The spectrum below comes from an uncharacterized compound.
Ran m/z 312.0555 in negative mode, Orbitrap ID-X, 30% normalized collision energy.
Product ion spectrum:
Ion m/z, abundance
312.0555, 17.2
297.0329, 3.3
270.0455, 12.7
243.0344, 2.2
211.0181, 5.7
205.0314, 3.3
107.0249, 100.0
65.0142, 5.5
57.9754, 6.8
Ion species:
[M-H]-
Which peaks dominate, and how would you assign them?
297.0329 C13H7N5O2S-, 270.0455 C12H8N5OS-
Determine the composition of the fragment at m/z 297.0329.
C13H7N5O2S-
So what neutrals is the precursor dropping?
CH3 (a methyl radical) to 297.0329
Neutral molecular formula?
C14H11N5O2S
Annotation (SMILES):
COc1ccc(-c2nnc3sc(-c4cnoc4C)nn23)cc1
